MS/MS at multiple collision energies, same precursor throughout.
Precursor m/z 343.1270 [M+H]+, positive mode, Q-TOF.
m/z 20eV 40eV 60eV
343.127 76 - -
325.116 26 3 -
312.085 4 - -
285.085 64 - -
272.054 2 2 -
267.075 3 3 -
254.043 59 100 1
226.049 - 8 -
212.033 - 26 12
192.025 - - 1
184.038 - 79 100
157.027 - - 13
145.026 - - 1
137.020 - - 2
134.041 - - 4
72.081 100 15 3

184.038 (C9H5F3N+) becomes the base peak at high energy, while 72.081 (C4H10N+) holds that role at low energy.
{"fragments": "325.116 C16H16F3N2O2+, 285.085 C13H12F3N2O2+, 254.043 C12H7F3NO2+, 212.033 C10H5F3NO+, 184.038 C9H5F3N+, 72.081 C4H10N+", "formula": "C16H17F3N2O3", "smiles": "Cc1oc(-c2cccc(C(F)(F)F)c2)nc1C(=O)N(C)C(C)CO"}
